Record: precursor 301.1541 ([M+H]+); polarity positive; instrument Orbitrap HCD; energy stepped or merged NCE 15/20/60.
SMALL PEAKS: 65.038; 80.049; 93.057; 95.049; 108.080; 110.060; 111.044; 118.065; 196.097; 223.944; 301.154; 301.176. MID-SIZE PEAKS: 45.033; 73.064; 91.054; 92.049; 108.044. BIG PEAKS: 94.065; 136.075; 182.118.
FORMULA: C17H20N2O3
SMILES: CCOCCOc1ccccc1NC(=O)Nc1ccccc1
